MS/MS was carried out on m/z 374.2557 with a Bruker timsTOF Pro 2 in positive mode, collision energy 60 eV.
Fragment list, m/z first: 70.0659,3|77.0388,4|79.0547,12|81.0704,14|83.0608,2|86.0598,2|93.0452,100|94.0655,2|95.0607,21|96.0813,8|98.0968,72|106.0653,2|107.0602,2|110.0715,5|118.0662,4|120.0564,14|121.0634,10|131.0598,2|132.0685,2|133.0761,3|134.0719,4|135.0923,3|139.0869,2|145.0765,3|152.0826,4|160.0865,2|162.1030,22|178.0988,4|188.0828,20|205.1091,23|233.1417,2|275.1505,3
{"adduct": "[M+H]+", "formula": "C20H31N5O2", "fragments": "205.1091 C10H13N4O+; 162.1030 C9H12N3+; 98.0968 C6H12N+; 95.0607 C5H7N2+; 93.0452 C5H5N2+", "smiles": "CC(=O)N(Cc1cncnc1)C1CCCN(C(=O)NCC2CCCC2)CC1"}
